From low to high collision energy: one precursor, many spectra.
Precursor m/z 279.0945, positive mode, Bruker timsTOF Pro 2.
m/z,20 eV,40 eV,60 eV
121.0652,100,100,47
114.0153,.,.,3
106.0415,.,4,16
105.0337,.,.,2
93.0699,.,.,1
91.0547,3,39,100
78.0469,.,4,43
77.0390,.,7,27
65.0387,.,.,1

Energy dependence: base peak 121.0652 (C8H9O+) at low CE -> 91.0547 (C7H7+) at high CE.
adduct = [M+H]+
formula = C14H12F2N2O2
smiles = c1ccc(CNC(=O)c2ncc(F)cc2F)cc1OC
